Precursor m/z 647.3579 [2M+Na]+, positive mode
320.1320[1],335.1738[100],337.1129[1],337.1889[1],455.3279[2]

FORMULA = C19H24N2O2
PRECURSOR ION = C38H48N4NaO4+
INSTRUMENT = Bruker timsTOF Pro 2
COLLISION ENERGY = 20 eV
CCS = 259.0
